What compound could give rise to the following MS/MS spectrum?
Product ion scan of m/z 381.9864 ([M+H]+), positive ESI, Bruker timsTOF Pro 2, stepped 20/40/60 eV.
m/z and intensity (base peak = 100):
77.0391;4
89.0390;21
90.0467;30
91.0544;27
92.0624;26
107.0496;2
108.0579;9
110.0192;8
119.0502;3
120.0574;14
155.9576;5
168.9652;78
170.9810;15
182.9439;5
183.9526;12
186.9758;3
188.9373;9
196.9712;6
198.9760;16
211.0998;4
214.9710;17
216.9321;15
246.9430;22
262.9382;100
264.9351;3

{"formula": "C14H12BrN3O3S", "groups": "methoxy, benzene ring, aryl bromide", "smiles": "COc1cc(C)c(Br)cc1S(=O)(=O)n1nnc2ccccc21"}
